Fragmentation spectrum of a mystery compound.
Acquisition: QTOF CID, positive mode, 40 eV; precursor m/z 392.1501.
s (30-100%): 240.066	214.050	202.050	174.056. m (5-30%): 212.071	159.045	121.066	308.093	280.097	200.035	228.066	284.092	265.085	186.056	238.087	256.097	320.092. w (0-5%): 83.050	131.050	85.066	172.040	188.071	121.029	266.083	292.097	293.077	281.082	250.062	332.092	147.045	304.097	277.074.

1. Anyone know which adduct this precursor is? [M+H]+
2. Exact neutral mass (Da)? 391.1420
3. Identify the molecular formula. C23H21NO5
4. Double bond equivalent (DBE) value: 14
5. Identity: 1-(4-methoxyphenyl)-2-[(oxolan-2-yl)methyl]-1H,2H,3H,9H-chromeno[2,3-c]pyrrole-3,9-dione
6. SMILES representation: COc1ccc(C2c3c(oc4ccccc4c3=O)C(=O)N2CC2CCCO2)cc1
